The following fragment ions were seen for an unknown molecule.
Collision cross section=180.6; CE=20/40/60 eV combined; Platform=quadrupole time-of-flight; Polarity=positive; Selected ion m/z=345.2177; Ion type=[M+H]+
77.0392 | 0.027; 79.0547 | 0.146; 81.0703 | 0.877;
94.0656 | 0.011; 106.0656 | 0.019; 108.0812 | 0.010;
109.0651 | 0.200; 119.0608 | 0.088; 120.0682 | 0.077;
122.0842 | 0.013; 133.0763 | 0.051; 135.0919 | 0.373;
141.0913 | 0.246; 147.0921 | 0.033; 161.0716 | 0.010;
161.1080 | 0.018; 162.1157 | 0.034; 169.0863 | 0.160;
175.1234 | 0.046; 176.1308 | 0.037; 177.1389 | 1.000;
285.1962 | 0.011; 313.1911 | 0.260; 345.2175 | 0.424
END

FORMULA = C20H28N2O3
SMILES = COC(=O)C1CCC(C(=O)N2c3ccccc3N(C)CCC2C)CC1
